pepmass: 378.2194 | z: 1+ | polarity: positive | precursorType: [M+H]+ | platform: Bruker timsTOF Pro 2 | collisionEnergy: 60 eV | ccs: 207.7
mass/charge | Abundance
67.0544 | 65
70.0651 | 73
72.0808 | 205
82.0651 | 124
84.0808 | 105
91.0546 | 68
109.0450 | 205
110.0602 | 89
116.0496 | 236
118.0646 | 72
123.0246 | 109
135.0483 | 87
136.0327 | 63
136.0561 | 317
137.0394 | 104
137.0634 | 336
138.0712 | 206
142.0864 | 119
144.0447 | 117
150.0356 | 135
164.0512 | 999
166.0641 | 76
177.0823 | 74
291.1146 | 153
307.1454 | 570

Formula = C20H28FN3O3
Groups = ester, amide, methoxy, tertiary amine, aniline nitrogen, benzene ring, piperidine
Smiles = CCN1CCN(c2ccc(C(=O)N3CCC(C(=O)OC)CC3)cc2F)CC1
